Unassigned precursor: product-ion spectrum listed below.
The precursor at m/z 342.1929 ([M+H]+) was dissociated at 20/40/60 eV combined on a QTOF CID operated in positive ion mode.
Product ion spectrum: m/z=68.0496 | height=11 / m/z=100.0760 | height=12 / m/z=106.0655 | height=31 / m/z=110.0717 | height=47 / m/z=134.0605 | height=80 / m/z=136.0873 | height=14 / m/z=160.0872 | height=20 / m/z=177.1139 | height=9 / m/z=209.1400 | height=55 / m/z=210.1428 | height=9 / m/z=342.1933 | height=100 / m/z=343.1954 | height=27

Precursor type [M+H]+; M(neutral) = 342.1929 - 1.0073 = 341.1856 Da.
formula_candidates=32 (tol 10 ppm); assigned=C18H23N5O2; error=+1.3 ppm; rdbe=10
Assign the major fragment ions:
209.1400 C10H17N4O+, loss of C8H7NO
160.0872 C9H10N3+, loss of C9H14N2O2
134.0605 C8H8NO+, loss of C10H16N4O
110.0717 C5H8N3+, loss of C13H16N2O2
106.0655 C7H8N+, loss of C11H16N4O2
Fragment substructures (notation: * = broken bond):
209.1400 *N1CC(OC)CC1c1nc(C2CC2)n[nH]1
134.0605 *C(=O)Cc1ccc(C)nc1
110.0717 *c1nc(C2CC2)n[nH]1
106.0655 *Cc1ccc(C)nc1
Result: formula C18H23N5O2, SMILES C1CC1c1n[nH]c(C2CC(OC)CN2C(=O)Cc2ccc(C)nc2)n1
